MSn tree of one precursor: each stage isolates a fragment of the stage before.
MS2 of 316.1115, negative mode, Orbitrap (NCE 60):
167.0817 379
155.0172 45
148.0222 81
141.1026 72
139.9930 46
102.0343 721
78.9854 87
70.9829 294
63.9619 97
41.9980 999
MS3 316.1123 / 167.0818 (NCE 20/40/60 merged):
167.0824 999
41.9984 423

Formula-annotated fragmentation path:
C16H18N3O2S-, minus C8H7NS gives C8H11N2O2-
{"adduct": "[M-H]-", "formula": "C16H19N3O2S", "smiles": "NC(=O)C1CCCCC1NC(=O)Cc1nsc2ccccc12"}
